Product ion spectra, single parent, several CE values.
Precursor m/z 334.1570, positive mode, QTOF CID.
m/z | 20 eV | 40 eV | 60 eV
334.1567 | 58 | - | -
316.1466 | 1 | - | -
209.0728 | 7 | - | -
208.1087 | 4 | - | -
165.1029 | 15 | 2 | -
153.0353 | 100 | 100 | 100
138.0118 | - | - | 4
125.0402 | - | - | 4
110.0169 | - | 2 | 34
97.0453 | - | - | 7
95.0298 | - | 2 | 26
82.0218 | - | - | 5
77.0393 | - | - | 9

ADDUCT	[M+H]+
FORMULA	C17H20FN3O3
NAME	2-fluoro-4-methoxy-N-[(1S,3R)-3-[(5-methyl-1,3,4-oxadiazol-2-yl)methyl]cyclopentyl]benzamide
SMILES	COc1ccc(C(=O)NC2CCC(Cc3nnc(C)o3)C2)c(F)c1
